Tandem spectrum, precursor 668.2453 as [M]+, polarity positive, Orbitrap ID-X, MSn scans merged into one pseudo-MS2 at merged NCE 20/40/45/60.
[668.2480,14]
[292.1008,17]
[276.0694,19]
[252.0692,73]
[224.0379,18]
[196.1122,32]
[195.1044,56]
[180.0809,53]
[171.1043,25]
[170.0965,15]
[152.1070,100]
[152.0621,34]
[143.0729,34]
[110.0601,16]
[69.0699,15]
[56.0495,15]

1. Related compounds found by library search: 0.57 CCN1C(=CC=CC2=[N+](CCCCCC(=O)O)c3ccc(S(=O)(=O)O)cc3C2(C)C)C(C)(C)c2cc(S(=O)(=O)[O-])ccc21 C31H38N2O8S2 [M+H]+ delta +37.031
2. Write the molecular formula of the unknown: C34H42N3O7S2+
3. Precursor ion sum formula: C34H42N3O7S2+
4. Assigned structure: c12cc(S(=O)(=O)O)ccc1[N+](CCCCCC(=O)NCC#C)=C(C=CC=C1N(CC)c3ccc(S(=O)(=O)O)cc3C1(C)C)C2(C)C
5. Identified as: Cy3-YNE
